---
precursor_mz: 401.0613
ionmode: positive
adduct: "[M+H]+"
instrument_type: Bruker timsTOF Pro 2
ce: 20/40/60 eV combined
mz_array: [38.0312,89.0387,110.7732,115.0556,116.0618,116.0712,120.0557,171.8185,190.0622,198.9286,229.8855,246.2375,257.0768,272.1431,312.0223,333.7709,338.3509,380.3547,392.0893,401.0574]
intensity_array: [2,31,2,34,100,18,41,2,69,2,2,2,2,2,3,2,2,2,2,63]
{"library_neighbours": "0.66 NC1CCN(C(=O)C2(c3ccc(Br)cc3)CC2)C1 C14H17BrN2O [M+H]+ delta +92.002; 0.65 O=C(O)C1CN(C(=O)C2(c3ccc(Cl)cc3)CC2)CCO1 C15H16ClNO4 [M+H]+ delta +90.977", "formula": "C18H17BrN4O2", "fragments": "190.0622 C9H8N3O2+; 120.0557 C6H6N3+; 116.0618 C9H8+", "smiles": "Cc1oc(-c2cnn(C)c2)nc1C(=O)NC1CCc2c(Br)cccc21"}
